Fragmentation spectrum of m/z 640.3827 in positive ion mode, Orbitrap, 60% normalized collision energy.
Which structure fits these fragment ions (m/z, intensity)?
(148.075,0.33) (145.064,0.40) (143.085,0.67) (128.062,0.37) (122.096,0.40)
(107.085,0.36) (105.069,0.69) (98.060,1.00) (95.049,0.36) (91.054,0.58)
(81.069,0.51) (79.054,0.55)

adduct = [M+H]+
formula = C37H53NO8
groups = lactone, alcohol
smiles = C12CC(CC=C(C)CC(C)C=CC=C3COC4C(O)C(C)=CC(C(=O)O1)C34O)OC1(CC(=NOC)C(C)C(C(C)=CC(C)C)O1)C2
name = Moxidectin
